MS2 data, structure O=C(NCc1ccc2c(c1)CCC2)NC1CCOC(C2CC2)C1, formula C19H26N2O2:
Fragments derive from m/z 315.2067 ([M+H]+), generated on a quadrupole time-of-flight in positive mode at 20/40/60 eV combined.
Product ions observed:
74.0603 591 C3H8NO+
77.0390 282 C6H5+
79.0545 999 C6H7+
81.0700 269 C6H9+
91.0550 593 C7H7+
105.0707 137 C8H9+
107.0860 500 C8H11+
125.0970 198 C8H13O+
131.0867 460 C10H11+
142.1228 102 C8H16NO+
191.1184 518 C11H15N2O+
315.2066 604 C19H27N2O2+
Ion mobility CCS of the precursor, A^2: 180.1
